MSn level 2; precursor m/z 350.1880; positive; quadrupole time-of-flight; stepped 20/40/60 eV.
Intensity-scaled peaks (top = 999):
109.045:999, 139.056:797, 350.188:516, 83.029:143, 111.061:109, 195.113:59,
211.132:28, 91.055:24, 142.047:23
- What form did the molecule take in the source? [M+H]+
- Neutral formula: C18H24FN3O3
- Output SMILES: COCCn1cc(C2OCCC2NCc2cc(F)ccc2OC)cn1
